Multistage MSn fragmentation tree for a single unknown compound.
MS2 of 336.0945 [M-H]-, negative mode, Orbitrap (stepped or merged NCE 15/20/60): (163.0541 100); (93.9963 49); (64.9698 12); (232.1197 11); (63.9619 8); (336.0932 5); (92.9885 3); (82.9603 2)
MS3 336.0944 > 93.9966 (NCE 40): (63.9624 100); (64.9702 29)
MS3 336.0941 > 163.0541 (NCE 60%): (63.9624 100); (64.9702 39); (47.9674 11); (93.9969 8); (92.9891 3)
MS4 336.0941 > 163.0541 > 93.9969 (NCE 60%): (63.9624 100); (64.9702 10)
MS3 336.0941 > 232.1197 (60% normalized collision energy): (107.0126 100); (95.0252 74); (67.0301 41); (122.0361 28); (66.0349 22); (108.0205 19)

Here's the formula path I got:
C11H16F2N5O3S- -(C10H12F2N4O)-> CH4NO2S-
C11H16F2N5O3S- -(C6H5F2N3O)-> C5H11N2O2S- -(C4H7N)-> CH4NO2S-
Composition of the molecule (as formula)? C11H17F2N5O3S. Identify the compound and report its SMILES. N1(C(=O)Nc2cnn(C)c2C(F)F)CCC(S(=O)(=O)NC)C1.
